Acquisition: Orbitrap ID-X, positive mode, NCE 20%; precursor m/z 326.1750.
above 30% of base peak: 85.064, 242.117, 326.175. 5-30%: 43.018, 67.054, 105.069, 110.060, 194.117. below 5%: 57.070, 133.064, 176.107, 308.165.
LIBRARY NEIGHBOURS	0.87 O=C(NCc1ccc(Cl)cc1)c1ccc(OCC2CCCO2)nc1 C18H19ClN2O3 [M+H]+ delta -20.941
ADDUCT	[M+H]+
NEUTRAL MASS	325.1678
FORMULA	C20H23NO3
DIAGNOSTIC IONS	57.070 = butyl cation
SMILES	O=C(CCc1ccccc1)Nc1ccc(OCC2CCCO2)cc1
